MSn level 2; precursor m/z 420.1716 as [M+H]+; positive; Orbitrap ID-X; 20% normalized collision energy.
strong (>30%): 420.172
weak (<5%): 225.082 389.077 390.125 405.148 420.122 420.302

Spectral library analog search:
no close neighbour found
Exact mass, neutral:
419.1645
What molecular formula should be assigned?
C24H22FN3O3
Structural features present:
amide, methoxy, benzene ring, pyridine, imidazole, aryl fluoride
Structure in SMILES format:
COc1ccc(OC)c(NC(=O)CCc2c(-c3ccc(F)cc3)nc3ccccn23)c1
